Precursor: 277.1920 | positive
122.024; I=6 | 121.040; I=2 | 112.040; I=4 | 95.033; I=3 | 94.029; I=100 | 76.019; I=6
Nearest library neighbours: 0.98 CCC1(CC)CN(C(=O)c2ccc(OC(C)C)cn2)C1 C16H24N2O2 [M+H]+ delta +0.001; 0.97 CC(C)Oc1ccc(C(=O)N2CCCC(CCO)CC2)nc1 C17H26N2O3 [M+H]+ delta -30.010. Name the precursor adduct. [M+H]+. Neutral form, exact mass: 276.1838. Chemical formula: C16H24N2O2. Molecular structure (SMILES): CC(C)Oc1ccc(C(=O)N2C(C)CCC2(C)C)nc1. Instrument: Bruker timsTOF Pro 2. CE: 60 eV.
